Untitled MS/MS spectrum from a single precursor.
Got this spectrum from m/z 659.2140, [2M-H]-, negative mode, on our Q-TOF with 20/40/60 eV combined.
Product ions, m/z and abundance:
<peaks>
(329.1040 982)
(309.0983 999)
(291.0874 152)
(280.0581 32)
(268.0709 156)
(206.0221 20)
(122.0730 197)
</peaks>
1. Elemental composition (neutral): C14H14F4N4O
2. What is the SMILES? CCC(NC(=O)c1cccc(C(F)(F)F)c1F)c1nc(C)n[nH]1
3. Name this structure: 2-fluoro-N-[1-(3-methyl-1H-1,2,4-triazol-5-yl)propyl]-3-(trifluoromethyl)benzamide
